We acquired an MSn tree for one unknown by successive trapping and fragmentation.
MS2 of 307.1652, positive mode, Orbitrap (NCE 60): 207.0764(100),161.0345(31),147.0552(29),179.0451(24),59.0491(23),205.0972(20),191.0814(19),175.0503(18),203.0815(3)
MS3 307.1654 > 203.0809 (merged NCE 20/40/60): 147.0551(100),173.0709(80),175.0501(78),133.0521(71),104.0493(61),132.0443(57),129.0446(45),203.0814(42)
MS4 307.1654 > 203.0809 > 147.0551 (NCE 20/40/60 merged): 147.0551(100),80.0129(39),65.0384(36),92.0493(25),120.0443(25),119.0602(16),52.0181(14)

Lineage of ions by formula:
C16H23N2O4+ -(C5H12O2)-> C11H11N2O2+ -(C3H4O)-> C8H7N2O+
{"adduct": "[M+H]+", "formula": "C16H22N2O4", "smiles": "CCOC(=O)Nc1ccc2c(c1)N(CC)C(=O)C(C)(C)CO2"}
